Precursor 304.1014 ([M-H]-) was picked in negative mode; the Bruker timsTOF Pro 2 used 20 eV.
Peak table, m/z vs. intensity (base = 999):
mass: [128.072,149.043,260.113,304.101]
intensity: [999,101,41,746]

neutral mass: 305.1086
neutral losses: CO2 (carbon dioxide) to 260.113
formula: C16H19NO3S
groups: carboxylic acid; amide; thioether; benzene ring; pyrrolidine
smiles: CC1(C(=O)O)CCN(C(=O)C2SCCc3ccccc32)C1
